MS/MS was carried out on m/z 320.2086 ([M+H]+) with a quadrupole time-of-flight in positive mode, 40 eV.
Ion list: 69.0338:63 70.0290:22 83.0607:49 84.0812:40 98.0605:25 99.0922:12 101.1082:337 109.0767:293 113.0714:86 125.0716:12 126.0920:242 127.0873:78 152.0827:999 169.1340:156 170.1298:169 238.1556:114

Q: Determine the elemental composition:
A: C16H25N5O2
Q: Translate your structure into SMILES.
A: Cc1cnn(CCNC(=O)N2CCCN(C(=O)C3CC3)CC2)c1
